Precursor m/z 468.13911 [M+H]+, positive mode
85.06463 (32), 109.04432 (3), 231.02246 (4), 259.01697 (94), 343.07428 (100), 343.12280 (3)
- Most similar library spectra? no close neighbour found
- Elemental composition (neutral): C24H22FN3O4S
- Can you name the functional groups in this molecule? amide; thioether; benzene ring; furan; pyrimidine; aryl fluoride
- Which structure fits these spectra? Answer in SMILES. O=C(CSc1nc2c(oc3ccccc32)c(=O)n1CC1CCCO1)NCc1ccc(F)cc1
- Instrument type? Orbitrap ID-X
- Energy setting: NCE 30
